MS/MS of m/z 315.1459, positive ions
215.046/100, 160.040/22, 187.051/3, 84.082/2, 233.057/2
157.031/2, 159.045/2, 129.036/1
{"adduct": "[M+H]+", "formula": "C16H18N4O3", "fragments": "215.046 C11H7N2O3+", "smiles": "NC1(CNC(=O)c2cc(-c3ccc4c(c3)OCO4)[nH]n2)CCC1", "instrument": "Bruker timsTOF Pro 2", "collision_energy": "40 eV", "ccs": "182.2"}
